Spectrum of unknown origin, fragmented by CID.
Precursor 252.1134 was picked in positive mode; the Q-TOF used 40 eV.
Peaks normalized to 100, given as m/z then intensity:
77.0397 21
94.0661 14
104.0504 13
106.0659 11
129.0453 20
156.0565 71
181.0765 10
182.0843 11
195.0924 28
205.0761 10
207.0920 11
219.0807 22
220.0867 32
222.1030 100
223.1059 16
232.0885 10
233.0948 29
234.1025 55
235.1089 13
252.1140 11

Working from [M+H]+: M = 252.1134 - 1.0073 = 251.1061 Da.
Mass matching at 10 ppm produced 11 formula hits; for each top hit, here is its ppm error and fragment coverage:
C15H13N3O +1.0 ppm, 95%
C12H14FN3O2 -3.5 ppm, 74%
C7H17N5O3S +3.6 ppm, 88%
C13H18NO2P -5.5 ppm, 84%
C14H18ClNO -6.2 ppm, 69%
The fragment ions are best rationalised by C15H13N3O (delta +1.0 ppm, RDBE 11).
Major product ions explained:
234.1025 C15H12N3+, loss of water (H2O)
233.0948 C15H11N3+, loss of H3O
222.1030 C14H12N3+, loss of formaldehyde (CH2O)
220.0867 C14H10N3+, loss of CH4O
219.0807 C14H9N3+, loss of CH5O
129.0453 C8H5N2+, loss of C7H9NO
77.0397 C6H5+, loss of C9H9N3O; phenyl
For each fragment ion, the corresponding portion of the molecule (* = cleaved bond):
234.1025 *Cc1cccc(Nc2ncnc3ccccc23)c1
233.0948 *Cc1cccc(Nc2ncnc3ccccc23)c1
222.1030 *c1cccc(Nc2ncnc3ccccc23)c1
220.0867 *c1cccc(Nc2ncnc3ccccc23)c1
Match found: C15H13N3O / OCc1cccc(Nc2ncnc3ccccc23)c1
